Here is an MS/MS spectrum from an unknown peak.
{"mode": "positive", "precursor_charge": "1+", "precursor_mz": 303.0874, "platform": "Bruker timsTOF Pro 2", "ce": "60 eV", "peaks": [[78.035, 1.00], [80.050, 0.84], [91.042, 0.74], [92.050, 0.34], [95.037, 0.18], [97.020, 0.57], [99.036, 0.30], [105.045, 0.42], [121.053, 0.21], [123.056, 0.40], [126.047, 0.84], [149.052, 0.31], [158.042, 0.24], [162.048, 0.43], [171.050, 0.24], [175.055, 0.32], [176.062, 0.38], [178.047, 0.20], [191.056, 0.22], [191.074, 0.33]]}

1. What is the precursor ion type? [M+H]+
2. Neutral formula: C12H10F4N4O
3. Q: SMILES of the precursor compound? Fc1cnc(NCc2ccnc(OCC(F)(F)F)c2)nc1
